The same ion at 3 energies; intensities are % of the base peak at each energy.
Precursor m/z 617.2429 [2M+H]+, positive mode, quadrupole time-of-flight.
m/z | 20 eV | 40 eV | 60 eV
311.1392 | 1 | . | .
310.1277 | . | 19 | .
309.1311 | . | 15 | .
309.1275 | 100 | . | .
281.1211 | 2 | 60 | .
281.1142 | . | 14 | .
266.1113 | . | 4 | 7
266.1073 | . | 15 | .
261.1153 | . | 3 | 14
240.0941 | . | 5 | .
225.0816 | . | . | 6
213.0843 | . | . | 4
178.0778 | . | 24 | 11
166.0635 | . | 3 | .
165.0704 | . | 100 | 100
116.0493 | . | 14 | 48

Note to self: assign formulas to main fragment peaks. 309.1275 C16H14FN6+; 116.0493 C8H6N+. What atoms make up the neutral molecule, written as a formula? C16H13FN6. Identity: 3-({[4-fluoro-3-(5-methyl-1H-1,2,3,4-tetrazol-1-yl)phenyl]amino}methyl)benzonitrile. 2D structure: Cc1nnnn1-c1cc(NCc2cccc(C#N)c2)ccc1F.
